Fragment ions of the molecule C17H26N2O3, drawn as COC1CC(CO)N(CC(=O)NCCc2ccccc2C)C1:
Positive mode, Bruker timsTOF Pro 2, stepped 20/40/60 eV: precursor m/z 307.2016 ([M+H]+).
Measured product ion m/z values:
82.0656 2 C5H8N+
83.0495 3 C5H7O+
84.0814 3 C5H10N+
86.0603 10 C4H8NO+
94.0655 3 C6H8N+
112.0763 8 C6H10NO+
119.0860 3 C9H11+
144.1025 100 C7H14NO2+
275.1748 2 C16H23N2O2+
307.2026 55 C17H27N2O3+
Ion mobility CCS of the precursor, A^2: 172.1
